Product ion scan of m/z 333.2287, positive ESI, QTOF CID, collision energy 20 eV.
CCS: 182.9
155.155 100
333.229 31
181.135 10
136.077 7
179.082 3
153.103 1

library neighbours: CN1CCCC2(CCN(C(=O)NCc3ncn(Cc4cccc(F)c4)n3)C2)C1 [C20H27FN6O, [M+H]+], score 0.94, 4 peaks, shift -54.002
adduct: [M+H]+
neutral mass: 332.2212
formula: C18H28N4O2
precursor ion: C18H29N4O2+
smiles: Cc1ccc(CNC(=O)N2CCCC23CCN(C)CC3)c(=O)n1C
name: N-[(1,6-dimethyl-2-oxo-1,2-dihydropyridin-3-yl)methyl]-8-methyl-1,8-diazaspiro[4.5]decane-1-carboxamide
